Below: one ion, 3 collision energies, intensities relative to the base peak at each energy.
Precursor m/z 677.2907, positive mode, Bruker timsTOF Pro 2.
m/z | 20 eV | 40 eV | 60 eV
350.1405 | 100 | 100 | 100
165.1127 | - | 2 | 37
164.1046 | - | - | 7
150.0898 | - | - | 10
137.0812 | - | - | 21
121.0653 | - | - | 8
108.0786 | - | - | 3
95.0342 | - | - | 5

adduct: [2M+Na]+
fragments: 350.1405 C16H25NNaO4S+
formula: C16H25NO4S
smiles: CCC(C)(C)NC(=O)C(C)S(=O)(=O)Cc1cccc(OC)c1
name: 2-[(3-methoxyphenyl)methanesulfonyl]-N-(2-methylbutan-2-yl)propanamide
